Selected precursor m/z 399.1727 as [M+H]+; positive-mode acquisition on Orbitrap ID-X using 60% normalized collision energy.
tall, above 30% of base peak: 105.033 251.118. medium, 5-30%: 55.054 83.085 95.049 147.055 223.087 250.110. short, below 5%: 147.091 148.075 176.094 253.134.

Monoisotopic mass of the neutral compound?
398.1664
Give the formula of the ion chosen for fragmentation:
C22H27N2O3S+
For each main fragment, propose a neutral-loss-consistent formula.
251.118 C16H15N2O+; 250.110 C16H14N2O+; 223.087 C14H11N2O+; 105.033 C7H5O+; 83.085 C6H11+; 55.054 C4H7+
m/z 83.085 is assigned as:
C6H11+
What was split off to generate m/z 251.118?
C6H12O2S
Fingerprint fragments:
105.033 = benzoyl
Deduce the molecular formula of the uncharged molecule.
C22H26N2O3S
Count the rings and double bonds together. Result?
11
What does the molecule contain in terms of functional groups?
amide, aniline nitrogen, sulfonamide, benzene ring
SMILES:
c1cc(NS(=O)(=O)C2CCCCC2)cc2c1CCCN2C(=O)c1ccccc1
